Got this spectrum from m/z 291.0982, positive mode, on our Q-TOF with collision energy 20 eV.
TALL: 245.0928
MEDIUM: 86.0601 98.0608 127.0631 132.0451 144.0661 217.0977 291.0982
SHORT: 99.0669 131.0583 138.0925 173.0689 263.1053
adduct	[M+H]+
formula	C14H14N2O5
fragments	245.0928 C13H13N2O3+, 217.0977 C12H13N2O2+, 144.0661 C6H10NO3+, 132.0451 C8H6NO+, 127.0631 C6H9NO2+
groups	carboxylic acid, amide, nitrile, benzene ring, morpholine
smiles	N#Cc1ccc(OCC(=O)N2CCOC(C(=O)O)C2)cc1
